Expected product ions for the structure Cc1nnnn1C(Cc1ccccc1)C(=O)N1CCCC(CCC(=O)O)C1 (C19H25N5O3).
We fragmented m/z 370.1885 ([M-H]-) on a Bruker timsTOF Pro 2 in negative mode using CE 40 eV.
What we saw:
#MZ  RA
286.1457  3
209.0931  23
185.0738  2
184.0978  4
182.0832  8
175.0872  5
173.0732  6
156.1031  100
154.0869  6
138.0923  22
116.0504  49
91.0554  13
83.0364  55
Collision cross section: 187.7
